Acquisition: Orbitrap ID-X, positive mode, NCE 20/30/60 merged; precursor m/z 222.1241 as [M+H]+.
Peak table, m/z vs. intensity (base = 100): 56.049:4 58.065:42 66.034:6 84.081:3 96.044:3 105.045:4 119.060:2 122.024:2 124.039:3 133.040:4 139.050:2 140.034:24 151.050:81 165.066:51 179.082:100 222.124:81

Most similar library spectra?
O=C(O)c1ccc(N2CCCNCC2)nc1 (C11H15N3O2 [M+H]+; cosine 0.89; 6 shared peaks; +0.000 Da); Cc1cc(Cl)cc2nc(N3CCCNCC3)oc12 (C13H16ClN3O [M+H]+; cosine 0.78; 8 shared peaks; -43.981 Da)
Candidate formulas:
C11H15N3O2 (+1.8 ppm), C8H16FN3O3 (-3.4 ppm)
What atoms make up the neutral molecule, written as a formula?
C11H15N3O2
Write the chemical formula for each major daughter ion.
179.082 C9H11N2O2+, 165.066 C8H9N2O2+, 151.050 C7H7N2O2+, 66.034 C4H4N+, 58.065 C3H8N+
Inferred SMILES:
c1cnc(N2CCCNCC2)cc1C(=O)O
